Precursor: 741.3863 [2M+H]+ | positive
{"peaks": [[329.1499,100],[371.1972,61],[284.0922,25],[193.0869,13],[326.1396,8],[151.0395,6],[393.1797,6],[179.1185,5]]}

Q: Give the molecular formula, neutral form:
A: C21H26N2O4
Q: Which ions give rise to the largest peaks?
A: 371.1972 C21H27N2O4+; 329.1499 C18H21N2O4+; 326.1396 C19H20NO4+; 284.0922 C16H14NO4+; 193.0869 C11H13O3+
Q: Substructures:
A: amide; methoxy; benzene ring
Q: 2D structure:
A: CCNC(=O)c1ccc(C)c(NC(=O)c2ccc(OC)cc2OC(C)C)c1
Q: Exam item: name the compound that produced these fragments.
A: N-ethyl-3-[4-methoxy-2-(propan-2-yloxy)benzamido]-4-methylbenzamide
Q: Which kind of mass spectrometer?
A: Bruker timsTOF Pro 2
Q: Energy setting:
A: 40 eV
Q: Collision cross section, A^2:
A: 266.9
